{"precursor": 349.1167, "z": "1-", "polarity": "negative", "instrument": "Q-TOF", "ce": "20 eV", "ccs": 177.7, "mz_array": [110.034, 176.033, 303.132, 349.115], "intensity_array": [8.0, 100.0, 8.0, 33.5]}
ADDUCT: [M-H]-
FORMULA: C18H17F3N2O2
SMILES: O=C(Cn1cc(C(F)(F)F)ccc1=O)NC1CCCc2ccccc21
NAME: 2-[2-oxo-5-(trifluoromethyl)-1,2-dihydropyridin-1-yl]-N-(1,2,3,4-tetrahydronaphthalen-1-yl)acetamide
